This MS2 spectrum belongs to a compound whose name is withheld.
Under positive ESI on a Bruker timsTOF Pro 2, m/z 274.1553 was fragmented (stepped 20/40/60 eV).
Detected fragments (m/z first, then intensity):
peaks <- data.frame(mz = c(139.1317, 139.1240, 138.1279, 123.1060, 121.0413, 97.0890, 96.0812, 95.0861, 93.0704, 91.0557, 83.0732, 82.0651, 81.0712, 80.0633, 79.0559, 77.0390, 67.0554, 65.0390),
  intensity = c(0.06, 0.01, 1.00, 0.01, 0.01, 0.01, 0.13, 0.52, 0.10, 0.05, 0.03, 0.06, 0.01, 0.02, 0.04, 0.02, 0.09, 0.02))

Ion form [M+H]+; neutral M computed as 274.1553 - 1.0073 = 273.1480.
Mass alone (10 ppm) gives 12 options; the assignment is C15H19N3O2, error +1.1 ppm, RDBE 8.
What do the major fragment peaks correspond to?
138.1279 C9H16N+, loss of C6H4N2O2
96.0812 C6H10N+, loss of C9H10N2O2
95.0861 C7H11+, loss of C8H9N3O2
93.0704 C7H9+, loss of C8H11N3O2
67.0554 C5H7+, loss of C10H13N3O2
Top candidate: (dicyclopropylmethyl)({[3-(furan-3-yl)-1,2,4-oxadiazol-5-yl]methyl})methylamine, C15H19N3O2, SMILES CN(Cc1nc(-c2ccoc2)no1)C(C1CC1)C1CC1
